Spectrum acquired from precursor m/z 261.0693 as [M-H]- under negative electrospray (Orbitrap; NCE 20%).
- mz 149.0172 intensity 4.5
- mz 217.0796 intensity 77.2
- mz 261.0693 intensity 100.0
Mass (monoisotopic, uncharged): 262.0776. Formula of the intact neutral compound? C13H14N2O2S. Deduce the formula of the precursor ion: C13H13N2O2S-. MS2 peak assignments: 217.0796 C12H13N2S-; 149.0172 C7H5N2S-. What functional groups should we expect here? carboxylic acid, benzene ring, piperidine, thiazole. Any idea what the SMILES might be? O=C(O)C1CCN(c2nc3ccccc3s2)CC1.
